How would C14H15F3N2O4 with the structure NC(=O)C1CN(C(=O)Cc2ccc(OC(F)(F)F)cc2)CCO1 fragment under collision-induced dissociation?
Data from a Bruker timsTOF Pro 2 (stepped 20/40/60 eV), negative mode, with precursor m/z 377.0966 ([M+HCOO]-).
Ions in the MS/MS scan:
M/Z,relative abundance,annotation
111.057,4,C5H7N2O-
129.068,35,C5H9N2O2-
132.020,14,C6H3F3-
201.015,87,
331.090,100,C14H14F3N2O4-
CCS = 180.3
